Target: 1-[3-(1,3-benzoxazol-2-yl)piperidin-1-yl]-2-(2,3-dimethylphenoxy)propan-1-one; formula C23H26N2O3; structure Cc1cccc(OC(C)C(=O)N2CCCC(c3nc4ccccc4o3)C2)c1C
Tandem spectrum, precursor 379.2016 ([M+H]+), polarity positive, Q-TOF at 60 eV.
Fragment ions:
77.039 21
79.055 25
105.071 91
146.061 100
172.076 33
174.092 42
186.092 42
201.102 18
Ion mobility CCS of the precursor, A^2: 186.1
